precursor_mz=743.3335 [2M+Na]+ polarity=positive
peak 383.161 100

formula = C16H28N2O5S
instrument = Bruker timsTOF Pro 2
collision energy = 40 eV
ccs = 262.6
